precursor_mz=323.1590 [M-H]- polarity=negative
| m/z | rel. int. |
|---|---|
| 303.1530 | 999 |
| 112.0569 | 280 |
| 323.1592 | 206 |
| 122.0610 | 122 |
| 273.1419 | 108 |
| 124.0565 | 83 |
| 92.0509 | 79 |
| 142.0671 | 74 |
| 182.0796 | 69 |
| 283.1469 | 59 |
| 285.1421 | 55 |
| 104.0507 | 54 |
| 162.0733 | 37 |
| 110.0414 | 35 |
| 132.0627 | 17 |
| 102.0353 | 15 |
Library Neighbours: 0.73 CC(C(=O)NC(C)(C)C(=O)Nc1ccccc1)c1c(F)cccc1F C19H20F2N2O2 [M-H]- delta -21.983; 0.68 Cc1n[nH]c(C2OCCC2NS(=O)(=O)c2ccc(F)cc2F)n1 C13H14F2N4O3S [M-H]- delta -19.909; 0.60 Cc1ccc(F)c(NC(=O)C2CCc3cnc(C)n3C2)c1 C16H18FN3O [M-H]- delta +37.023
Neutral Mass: 324.1661
Candidate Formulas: C14H23F3N2O3 (+0.6 ppm), C10H22F2N8S (+2.0 ppm), C17H25FN2OS (-2.7 ppm), C10H19F3N8O (+8.9 ppm); 33 CHNOPSFCl formulas within 10 ppm
Formula: C14H23F3N2O3
Fragments: 303.1530 C14H21F2N2O3-, 285.1421 C14H19F2N2O2-, 283.1469 C14H20FN2O3-, 273.1419 C13H19F2N2O2-, 182.0796 C7H11F3NO-, 142.0671 C7H9FNO-, 122.0610 C7H8NO-, 92.0509 C6H6N-
Smiles: CCC1OCCC1NC(=O)N1CCC(C(F)(F)F)C(CO)C1
Instrument: Bruker timsTOF Pro 2
Collision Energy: stepped 20/40/60 eV
Ccs: 169.0
